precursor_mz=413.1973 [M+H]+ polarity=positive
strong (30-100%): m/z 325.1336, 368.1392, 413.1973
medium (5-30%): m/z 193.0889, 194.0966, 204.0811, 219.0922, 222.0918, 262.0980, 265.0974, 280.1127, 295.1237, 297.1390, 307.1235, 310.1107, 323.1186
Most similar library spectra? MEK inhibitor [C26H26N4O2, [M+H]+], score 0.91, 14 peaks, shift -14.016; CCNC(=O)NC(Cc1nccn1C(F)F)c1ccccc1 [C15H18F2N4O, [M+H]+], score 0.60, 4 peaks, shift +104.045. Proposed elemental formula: C25H24N4O2. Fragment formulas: 368.1392 C23H18N3O2+, 325.1336 C22H17N2O+, 310.1107 C21H14N2O+, 297.1390 C21H17N2+, 295.1237 C21H15N2+, 219.0922 C15H11N2+, 204.0811 C15H10N+, 194.0966 C14H12N+. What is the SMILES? CN(C)Cc1cccc(N=C(c2ccccc2)c2c(O)[nH]c3cc(C(N)=O)ccc23)c1. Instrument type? Orbitrap ID-X, MSn scans merged into one pseudo-MS2. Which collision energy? NCE 20/30/40/60 merged.
